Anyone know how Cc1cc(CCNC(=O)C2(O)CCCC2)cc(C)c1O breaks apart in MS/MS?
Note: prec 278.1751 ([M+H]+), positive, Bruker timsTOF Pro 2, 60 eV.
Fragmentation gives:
77.0393 (43) [C6H5+]  79.0549 (31) [C6H7+]  91.0550 (100) [C7H7+]  103.0546 (25) [C8H7+]  105.0705 (68) [C8H9+]  115.0545 (38) [C9H7+]  116.0623 (43) [C9H8+]  119.0862 (16) [C9H11+]  121.1018 (15) [C9H13+]  133.0653 (17) [C9H9O+]  134.0731 (20) [C9H10O+]  149.0963 (15) [C10H13O+]
CCS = 165.5
